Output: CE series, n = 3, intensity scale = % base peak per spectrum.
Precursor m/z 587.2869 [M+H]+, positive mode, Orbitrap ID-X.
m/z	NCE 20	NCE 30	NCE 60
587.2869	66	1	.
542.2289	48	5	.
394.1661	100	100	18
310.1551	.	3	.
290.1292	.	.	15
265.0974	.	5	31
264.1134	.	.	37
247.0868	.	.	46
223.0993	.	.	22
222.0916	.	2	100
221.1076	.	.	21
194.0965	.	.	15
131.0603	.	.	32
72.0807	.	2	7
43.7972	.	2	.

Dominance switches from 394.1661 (C24H20N5O+) to 222.0916 (C15H12NO+) across the collision energy range.
{"formula": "C34H34N8O2", "smiles": "c1(NC(=O)c2ccc(CN(CCN(C)C)C(=O)c3cccnc3)cc2)ccc(C)c(Nc2nccc(-c3cccnc3)n2)c1", "name": "PDGFRalpha kinase inhibitor 1"}
